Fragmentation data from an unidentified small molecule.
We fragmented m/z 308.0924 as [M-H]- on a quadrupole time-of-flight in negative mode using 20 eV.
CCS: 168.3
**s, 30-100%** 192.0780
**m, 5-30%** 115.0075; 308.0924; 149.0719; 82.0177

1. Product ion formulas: 192.0780 C9H10N3O2-; 149.0719 C8H9N2O-; 115.0075 C4H4ClN2-
2. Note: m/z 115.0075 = C4H4ClN2-
3. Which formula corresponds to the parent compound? C13H16ClN5O2
4. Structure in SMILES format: Cn1ncc(Cl)c1C(=O)NC1CCCC1Oc1cn[nH]c1
5. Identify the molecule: 4-chloro-1-methyl-N-[(1S,2R)-2-(1H-pyrazol-4-yloxy)cyclopentyl]-1H-pyrazole-5-carboxamide
